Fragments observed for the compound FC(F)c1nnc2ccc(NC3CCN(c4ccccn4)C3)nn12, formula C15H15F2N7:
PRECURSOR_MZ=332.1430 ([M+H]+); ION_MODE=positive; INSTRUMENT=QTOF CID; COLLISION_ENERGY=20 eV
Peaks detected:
strong (>30%): 145.076 [C9H9N2+] 312.137 [C15H15FN7+] 332.143 [C15H16F2N7+]
medium (5-30%): 168.068 [C6H7FN5+]
weak (<5%): 148.062 [C6H6N5+] 187.098 213.114 292.131 [C15H14N7+]
CCS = 171.3
